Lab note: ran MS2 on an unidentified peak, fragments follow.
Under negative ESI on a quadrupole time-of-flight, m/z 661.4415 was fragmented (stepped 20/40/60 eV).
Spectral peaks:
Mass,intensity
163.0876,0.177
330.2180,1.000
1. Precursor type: [2M-H]-
2. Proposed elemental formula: C19H29N3O2
3. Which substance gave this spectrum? N-[1-(2-cyclopentyl-2-methylpropanoyl)piperidin-4-yl]-1H-pyrrole-2-carboxamide
4. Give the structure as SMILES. CC(C)(C(=O)N1CCC(NC(=O)c2ccc[nH]2)CC1)C1CCCC1
